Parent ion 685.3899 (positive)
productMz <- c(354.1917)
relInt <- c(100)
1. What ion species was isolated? [2M+Na]+
2. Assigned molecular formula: C17H25N5O2
3. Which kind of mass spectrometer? Bruker timsTOF Pro 2
4. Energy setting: 40 eV
5. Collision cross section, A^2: 266.0
